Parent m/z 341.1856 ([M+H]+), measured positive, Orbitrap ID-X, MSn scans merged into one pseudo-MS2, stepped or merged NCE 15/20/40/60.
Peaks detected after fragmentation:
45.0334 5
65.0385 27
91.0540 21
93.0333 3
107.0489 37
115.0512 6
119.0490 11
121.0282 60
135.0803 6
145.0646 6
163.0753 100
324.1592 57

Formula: C20H24N2O3. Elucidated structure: c1(CN(CCC(N)=O)C(=O)c2ccccc2OCCC)ccccc1.
